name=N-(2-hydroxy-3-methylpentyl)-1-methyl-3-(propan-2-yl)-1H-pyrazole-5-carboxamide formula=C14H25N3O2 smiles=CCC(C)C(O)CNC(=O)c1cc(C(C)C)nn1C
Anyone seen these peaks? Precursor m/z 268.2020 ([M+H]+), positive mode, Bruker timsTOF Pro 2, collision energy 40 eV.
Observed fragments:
major (>30%): [151.0868 83.0606 109.0399]
moderate (5-30%): [180.1135 138.0666 125.1076 123.0920 250.1916 208.1446 126.0662 95.0607 168.1129]
CCS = 174.4
